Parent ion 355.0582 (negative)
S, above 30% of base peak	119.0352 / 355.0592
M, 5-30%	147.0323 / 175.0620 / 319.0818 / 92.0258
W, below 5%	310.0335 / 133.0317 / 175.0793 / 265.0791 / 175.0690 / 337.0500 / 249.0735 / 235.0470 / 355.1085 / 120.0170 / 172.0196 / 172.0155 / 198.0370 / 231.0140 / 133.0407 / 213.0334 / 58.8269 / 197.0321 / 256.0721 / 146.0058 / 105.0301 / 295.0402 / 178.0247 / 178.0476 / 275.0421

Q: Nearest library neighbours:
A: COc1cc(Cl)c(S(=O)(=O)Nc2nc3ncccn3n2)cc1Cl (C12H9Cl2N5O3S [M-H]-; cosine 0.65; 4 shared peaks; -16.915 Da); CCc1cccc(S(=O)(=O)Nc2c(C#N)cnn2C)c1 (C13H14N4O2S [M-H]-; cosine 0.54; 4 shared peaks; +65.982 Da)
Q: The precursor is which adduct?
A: [M-H]-
Q: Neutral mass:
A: 356.0652
Q: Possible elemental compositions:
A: C12H15F3N2O5S (+0.3 ppm), C15H12ClF3N4O (+0.9 ppm), C14H17Cl2F3N2O (-4.3 ppm), C14H14ClFN4O4 (-9.2 ppm); 145 CHNOPSFCl formulas within 10 ppm
Q: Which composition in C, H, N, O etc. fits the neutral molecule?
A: C15H12ClF3N4O
Q: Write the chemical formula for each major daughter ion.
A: 319.0818 C15H10F3N4O-, 175.0620 C8H7N4O-, 119.0352 C5H3N4-
Q: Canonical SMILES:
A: Nc1ncncc1C(=O)NC1(c2cc(C(F)(F)F)ccc2Cl)CC1
Q: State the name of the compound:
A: 4-amino-N-{1-[2-chloro-5-(trifluoromethyl)phenyl]cyclopropyl}pyrimidine-5-carboxamide
Q: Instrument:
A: Bruker timsTOF Pro 2
Q: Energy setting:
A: stepped 20/40/60 eV
Q: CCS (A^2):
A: 175.5
